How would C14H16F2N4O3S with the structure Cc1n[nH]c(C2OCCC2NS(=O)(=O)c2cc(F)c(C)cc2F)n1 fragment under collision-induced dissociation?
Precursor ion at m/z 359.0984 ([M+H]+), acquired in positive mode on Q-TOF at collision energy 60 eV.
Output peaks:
84.057 244
96.056 247
97.064 651
110.072 293
124.087 488
127.036 566
137.083 247
149.083 999
CCS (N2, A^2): 175.1
